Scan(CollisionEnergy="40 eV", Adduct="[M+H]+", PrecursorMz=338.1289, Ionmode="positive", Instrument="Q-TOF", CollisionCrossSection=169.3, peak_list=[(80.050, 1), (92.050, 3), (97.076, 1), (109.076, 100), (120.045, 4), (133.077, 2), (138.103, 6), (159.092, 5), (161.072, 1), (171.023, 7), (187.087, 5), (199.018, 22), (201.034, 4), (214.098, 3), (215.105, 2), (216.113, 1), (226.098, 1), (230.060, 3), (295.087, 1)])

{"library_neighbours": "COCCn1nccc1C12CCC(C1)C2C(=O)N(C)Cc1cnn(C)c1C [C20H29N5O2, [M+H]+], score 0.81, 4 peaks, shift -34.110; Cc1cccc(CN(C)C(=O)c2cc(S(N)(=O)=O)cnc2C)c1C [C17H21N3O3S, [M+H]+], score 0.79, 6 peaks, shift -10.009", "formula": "C14H19N5O3S", "name": "N-[(1,5-dimethyl-1H-pyrazol-4-yl)methyl]-N,2-dimethyl-5-sulfamoylpyridine-3-carboxamide", "smiles": "Cc1ncc(S(N)(=O)=O)cc1C(=O)N(C)Cc1cnn(C)c1C"}
